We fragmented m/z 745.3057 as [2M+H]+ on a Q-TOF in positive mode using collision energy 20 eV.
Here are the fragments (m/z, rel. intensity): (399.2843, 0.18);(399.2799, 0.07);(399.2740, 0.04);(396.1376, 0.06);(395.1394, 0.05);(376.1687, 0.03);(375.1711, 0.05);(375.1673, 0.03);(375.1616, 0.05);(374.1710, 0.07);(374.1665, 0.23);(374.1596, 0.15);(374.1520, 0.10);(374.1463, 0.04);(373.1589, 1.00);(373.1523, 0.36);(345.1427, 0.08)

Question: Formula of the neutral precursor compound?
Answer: C20H21FN2O4
Question: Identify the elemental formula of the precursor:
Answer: C40H43F2N4O8+
